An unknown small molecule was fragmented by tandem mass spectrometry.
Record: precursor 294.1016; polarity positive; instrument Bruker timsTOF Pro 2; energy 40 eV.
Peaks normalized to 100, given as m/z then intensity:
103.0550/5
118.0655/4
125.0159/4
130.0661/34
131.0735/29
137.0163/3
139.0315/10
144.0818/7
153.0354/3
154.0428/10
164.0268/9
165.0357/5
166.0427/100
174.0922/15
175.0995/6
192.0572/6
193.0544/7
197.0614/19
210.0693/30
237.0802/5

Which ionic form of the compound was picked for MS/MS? [M+H]+. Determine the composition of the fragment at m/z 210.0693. C11H13ClNO+. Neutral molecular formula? C14H16ClN3O2. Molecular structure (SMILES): Cc1nonc1CN1CCOC(c2ccccc2Cl)C1.
